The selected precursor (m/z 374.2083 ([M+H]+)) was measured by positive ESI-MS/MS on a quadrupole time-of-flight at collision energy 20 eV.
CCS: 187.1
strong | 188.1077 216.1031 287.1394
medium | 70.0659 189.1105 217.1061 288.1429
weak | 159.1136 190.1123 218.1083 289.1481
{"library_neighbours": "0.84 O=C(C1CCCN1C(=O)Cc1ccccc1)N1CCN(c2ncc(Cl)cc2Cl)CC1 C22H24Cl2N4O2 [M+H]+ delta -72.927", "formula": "C20H27N3O4", "fragments": "287.1394 C16H19N2O3+; 216.1031 C13H14NO2+; 188.1077 C12H14NO+; 70.0659 C4H8N+", "diagnostic_ions": "70.0659 = pyrrolinium (proline/pyrrolidine immonium)", "groups": "amide; benzene ring; morpholine; pyrrolidine", "smiles": "CN(CC(=O)N1CCOCC1)C(=O)C1CCCN1C(=O)Cc1ccccc1"}
